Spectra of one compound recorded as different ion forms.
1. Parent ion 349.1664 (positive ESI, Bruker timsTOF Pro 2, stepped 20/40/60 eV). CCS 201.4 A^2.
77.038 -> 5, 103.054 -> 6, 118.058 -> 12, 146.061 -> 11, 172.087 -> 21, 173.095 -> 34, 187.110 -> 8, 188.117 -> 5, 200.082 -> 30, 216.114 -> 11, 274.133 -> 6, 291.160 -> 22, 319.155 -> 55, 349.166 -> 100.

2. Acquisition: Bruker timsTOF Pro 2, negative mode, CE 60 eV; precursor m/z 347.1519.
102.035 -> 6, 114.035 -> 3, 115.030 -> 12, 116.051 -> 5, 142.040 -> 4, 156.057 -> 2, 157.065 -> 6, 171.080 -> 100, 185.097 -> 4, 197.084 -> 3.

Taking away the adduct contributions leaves 348.1591 from 349.1664 as [M+H]+; 348.1592 from 347.1519 as [M-H]-.
Q: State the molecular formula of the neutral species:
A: C20H20N4O2
Q: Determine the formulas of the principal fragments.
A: from the [M-H]- precursor, 197.084 C11H9N4-; 142.040 C8H4N3-; 116.051 C8H6N-; 114.035 C8H4N-; 102.035 C7H4N-
Q: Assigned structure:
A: CCc1nc(-c2ccc(C(=O)NC3(c4ccccc4)COC3)cc2)n[nH]1
